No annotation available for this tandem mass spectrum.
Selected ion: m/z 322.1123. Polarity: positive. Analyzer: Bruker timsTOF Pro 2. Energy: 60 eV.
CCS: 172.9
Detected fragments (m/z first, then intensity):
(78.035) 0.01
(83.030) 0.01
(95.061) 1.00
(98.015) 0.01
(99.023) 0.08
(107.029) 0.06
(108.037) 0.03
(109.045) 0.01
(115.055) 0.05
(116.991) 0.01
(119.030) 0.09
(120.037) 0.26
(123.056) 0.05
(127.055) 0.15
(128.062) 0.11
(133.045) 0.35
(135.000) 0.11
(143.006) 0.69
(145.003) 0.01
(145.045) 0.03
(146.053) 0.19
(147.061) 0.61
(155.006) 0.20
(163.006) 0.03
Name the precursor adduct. [M+H]+. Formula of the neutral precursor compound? C16H17ClFN3O. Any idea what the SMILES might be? Cc1cc(CC(=O)NCC2(c3ccc(F)cc3Cl)CC2)n[nH]1.
